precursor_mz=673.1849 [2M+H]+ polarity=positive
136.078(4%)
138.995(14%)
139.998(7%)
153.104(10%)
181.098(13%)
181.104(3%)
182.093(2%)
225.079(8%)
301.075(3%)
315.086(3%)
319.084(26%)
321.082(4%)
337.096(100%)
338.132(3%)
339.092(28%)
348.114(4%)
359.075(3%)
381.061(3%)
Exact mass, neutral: 336.0877. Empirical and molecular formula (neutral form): C16H17ClN2O4. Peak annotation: 337.096 C16H18ClN2O4+, 319.084 C16H16ClN2O3+, 225.079 C11H14ClN2O+, 181.098 C9H13N2O2+, 153.104 C8H13N2O+, 138.995 C7H4ClO+. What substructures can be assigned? carboxylic acid, amide, benzene ring, piperazine, aryl chloride. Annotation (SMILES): C(=O)(O)C1(C(=O)N2CCN(C(=O)c3cccc(Cl)c3)CC2)CC1. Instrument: Bruker timsTOF Pro 2. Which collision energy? 40 eV. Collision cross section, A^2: 236.2.
